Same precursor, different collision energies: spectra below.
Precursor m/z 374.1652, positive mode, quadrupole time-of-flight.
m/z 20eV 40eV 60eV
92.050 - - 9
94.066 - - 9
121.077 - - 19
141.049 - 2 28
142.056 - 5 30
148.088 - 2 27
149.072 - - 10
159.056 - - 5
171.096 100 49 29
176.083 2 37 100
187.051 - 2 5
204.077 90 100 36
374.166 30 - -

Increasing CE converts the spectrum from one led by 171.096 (C8H15N2S+) to one led by 176.083 (C9H10N3O+).
ADDUCT: [M+H]+
FRAGMENTS: 204.077 C10H10N3O2+; 176.083 C9H10N3O+; 171.096 C8H15N2S+; 148.088 C8H10N3+; 142.056 C6H10N2S+; 141.049 C6H9N2S+
FORMULA: C18H23N5O2S
SMILES: CCC(C)c1csc(N(C)C(=O)Cc2c(C)nc3cc(=O)[nH]n3c2C)n1
